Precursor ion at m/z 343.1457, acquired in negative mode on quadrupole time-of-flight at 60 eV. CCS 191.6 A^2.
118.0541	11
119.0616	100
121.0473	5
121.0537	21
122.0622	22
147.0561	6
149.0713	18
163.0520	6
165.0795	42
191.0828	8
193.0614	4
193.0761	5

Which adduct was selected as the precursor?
[M-H]-
Determine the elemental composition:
C19H21FN2O3
Q: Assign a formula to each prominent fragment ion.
165.0795 C9H11NO2-; 149.0713 C8H9N2O-; 121.0537 C7H7NO-; 119.0616 C7H7N2-; 118.0541 C7H6N2-
Substructures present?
ester, amide, benzene ring, aryl fluoride
Translate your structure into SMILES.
CCOC(=O)c1[nH]c(C)c(C(=O)N2CC(c3cccc(F)c3)C2)c1C
